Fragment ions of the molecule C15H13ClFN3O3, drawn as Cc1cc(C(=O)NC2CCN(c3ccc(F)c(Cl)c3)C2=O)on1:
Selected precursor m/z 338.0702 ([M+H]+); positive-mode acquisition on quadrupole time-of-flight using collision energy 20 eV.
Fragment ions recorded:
above 30% of base peak: 212.0273 338.0702
5-30%: 158.0169 184.0328 320.0595
Ion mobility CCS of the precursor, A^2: 179.3
